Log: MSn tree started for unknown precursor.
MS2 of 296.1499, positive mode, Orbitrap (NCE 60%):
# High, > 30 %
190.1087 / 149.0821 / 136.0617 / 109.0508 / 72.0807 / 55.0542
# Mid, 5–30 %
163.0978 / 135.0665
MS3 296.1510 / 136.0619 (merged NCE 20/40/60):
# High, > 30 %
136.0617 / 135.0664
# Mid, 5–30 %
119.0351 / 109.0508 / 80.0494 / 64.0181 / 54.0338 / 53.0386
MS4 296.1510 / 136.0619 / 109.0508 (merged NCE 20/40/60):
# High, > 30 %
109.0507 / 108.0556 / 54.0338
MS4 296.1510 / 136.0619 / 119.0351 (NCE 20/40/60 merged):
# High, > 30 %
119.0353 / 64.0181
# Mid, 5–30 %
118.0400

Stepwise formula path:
C16H18N5O+, minus C11H12O gives C5H6N5+, minus CHN gives C4H5N4+
C16H18N5O+, minus C11H12O gives C5H6N5+, minus H3N gives C5H3N4+
- Adduct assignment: [M+H]+
- Formula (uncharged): C16H17N5O
- Putative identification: 2,2-dimethyl-4-{1H-pyrazolo[3,4-d]pyrimidin-4-yl}-2,3,4,5-tetrahydro-1,4-benzoxazepine
- Please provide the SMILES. c12cn[nH]c1ncnc2N1Cc2ccccc2OC(C)(C)C1
